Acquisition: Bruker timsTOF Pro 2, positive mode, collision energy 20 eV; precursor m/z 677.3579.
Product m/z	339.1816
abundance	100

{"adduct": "[2M+H]+", "formula": "C19H22N4O2", "smiles": "Cc1cc(CN2CCN(C(=O)CCc3ccc(C#N)cc3)CC2)on1"}
